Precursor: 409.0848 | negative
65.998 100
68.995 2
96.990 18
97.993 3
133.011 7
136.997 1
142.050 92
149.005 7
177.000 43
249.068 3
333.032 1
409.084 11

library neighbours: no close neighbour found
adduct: [M-H]-
candidate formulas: C12H25F2N2O5PS2 (+2.5 ppm), C21H18N2O5S (-3.8 ppm), C16H15F5N2O5 (+4.8 ppm); 126 CHNOPSFCl formulas within 5 ppm
formula: C21H18N2O5S
fragments: 177.000 C9H5O2S-; 149.005 C8H5OS-; 142.050 C6H8NO3-; 133.011 C8H5S-; 65.998 C3NO-
rdbe: 14
smiles: COCCOC(=O)C1=C(N)Oc2c(c(=O)sc3ccccc23)C1c1cccnc1
instrument: Orbitrap ID-X
collision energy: NCE 20/45/60 merged
